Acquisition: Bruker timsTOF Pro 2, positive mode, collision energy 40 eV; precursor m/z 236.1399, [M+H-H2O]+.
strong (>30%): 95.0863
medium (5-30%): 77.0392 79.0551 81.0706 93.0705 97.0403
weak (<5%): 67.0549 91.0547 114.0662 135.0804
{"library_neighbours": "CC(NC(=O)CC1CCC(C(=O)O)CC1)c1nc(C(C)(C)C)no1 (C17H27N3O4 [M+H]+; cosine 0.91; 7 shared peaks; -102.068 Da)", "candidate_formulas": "C12H19N3O3 (+2.2 ppm), C9H20FN3O4 (-2.4 ppm), C10H21F2N3S (+3.0 ppm), C10H24NO4P (-4.4 ppm), C11H24ClNO3 (-5.1 ppm); 9 CHNOPSFCl formulas within 10 ppm", "formula": "C12H19N3O3", "fragments": "97.0403 C4H5N2O+; 95.0863 C7H11+; 93.0705 C7H9+; 81.0706 C6H9+; 79.0551 C6H7+", "rdbe": "5", "name": "2-(1-hydroxycyclohexyl)-N-[1-(1,2,4-oxadiazol-3-yl)ethyl]acetamide", "smiles": "N(C(=O)CC1(O)CCCCC1)C(C)c1ncon1"}
